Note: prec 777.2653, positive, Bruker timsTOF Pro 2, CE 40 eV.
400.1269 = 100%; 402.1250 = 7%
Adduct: [2M+Na]+
Formula: C21H19N3O4
Precursor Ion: C42H38N6NaO8+
